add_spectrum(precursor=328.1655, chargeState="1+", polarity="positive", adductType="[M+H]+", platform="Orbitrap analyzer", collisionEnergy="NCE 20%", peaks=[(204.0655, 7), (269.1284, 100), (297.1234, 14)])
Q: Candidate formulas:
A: C18H21N3O3 (-0.2 ppm), C11H27ClN5O2P (-2.6 ppm), C11H18FN9O2 (+4.5 ppm); 17 CHNOPSFCl formulas within 5 ppm
Q: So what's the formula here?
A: C18H21N3O3
Q: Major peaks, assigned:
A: 297.1234 C17H17N2O3+, 269.1284 C16H17N2O2+
Q: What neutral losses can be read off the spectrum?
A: CH5N (methylamine) to 297.1234
Q: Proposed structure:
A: CNC(=O)C1(NC(=O)c2cc3ccccc3c(OC)n2)CCCC1
